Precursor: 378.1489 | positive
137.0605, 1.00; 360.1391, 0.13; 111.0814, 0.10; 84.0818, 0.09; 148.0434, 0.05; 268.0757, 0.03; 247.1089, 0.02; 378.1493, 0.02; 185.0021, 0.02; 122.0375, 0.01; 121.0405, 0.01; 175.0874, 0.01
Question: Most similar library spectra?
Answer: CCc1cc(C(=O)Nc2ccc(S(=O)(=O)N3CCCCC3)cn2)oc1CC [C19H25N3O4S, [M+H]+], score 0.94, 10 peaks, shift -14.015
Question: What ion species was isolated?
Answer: [M+H]+
Question: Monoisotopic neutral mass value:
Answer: 377.1409
Question: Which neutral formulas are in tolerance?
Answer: C18H23N3O4S (+1.8 ppm), C16H28NO5PS (-2.5 ppm), C12H23ClF3N5O3 (-6.7 ppm), C16H22F3N3O2S (+8.3 ppm); 99 CHNOPSFCl formulas within 10 ppm
Question: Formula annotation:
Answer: C18H23N3O4S
Question: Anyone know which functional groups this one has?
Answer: amide, sulfonamide, pyridine, piperidine, furan
Question: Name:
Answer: 5-ethyl-3-methyl-N-[5-(piperidine-1-sulfonyl)pyridin-2-yl]furan-2-carboxamide
Question: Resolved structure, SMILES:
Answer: CCc1cc(C)c(C(=O)Nc2ccc(S(=O)(=O)N3CCCCC3)cn2)o1
Question: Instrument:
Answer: Bruker timsTOF Pro 2
Question: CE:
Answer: 40 eV
Question: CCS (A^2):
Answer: 197.4
